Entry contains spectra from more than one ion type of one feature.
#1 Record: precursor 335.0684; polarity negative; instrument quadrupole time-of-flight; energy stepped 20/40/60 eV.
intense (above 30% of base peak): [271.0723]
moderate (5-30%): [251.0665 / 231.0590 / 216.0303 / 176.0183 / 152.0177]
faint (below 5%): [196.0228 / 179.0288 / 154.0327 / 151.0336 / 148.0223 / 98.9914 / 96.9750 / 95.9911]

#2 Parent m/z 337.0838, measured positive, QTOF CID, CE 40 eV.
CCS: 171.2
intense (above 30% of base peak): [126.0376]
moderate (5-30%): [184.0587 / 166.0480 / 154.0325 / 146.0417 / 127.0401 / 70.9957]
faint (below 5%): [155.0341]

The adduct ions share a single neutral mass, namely 336.0757 from 335.0684 as [M-H]-, 336.0765 from 337.0838 as [M+H]+.
MolecularFormula: C13H15F3N2O3S
Key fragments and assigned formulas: from the [M+H]+ precursor, 166.0480 C6H7F3NO+; 154.0325 C7H8NOS+; 146.0417 C6H6F2NO+; 126.0376 C6H8NS+
Putative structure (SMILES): CCc1nc(CC(=O)N2CCC(C(=O)O)(C(F)(F)F)C2)cs1
